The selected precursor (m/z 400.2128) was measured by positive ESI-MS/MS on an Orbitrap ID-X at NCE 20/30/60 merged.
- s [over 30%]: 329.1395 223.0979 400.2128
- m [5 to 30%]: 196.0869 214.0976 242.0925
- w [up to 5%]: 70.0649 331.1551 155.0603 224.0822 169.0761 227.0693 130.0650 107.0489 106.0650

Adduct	[M+H]+
Formula	C24H25N5O
Smiles	Cc1ccc(-n2ncc3c(=O)n(-c4ccc(CN5CCCC5)cc4)c(C)nc32)cc1
Name	6-methyl-1-(4-methylphenyl)-5-[4-(1-pyrrolidinylmethyl)phenyl]-1,5-dihydro-4H-pyrazolo[3,4-d]pyrimidin-4-one
